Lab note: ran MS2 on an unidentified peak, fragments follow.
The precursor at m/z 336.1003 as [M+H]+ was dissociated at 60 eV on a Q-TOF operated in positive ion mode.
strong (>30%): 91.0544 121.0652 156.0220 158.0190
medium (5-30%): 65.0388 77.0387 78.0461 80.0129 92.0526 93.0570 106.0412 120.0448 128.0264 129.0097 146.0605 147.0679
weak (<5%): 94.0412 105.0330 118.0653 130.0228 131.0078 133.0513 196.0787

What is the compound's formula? C17H18ClNO4. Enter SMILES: c1cc(O)c(Cl)cc1NC(=O)C(C)OCc1cccc(OC)c1.
